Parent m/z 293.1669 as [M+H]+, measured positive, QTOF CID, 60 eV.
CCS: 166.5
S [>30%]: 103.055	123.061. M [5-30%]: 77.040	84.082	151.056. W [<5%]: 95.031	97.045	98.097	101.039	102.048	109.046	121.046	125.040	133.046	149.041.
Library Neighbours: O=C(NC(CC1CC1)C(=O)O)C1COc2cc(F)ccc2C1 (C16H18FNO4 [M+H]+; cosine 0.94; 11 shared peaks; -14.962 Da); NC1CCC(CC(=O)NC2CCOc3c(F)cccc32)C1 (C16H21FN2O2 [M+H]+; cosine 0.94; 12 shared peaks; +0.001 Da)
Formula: C16H21FN2O2
Fragments: 151.056 C9H8FO+, 123.061 C8H8F+, 84.082 C5H10N+
Smiles: CN(C(=O)C1COc2cc(F)ccc2C1)C1(CN)CCC1
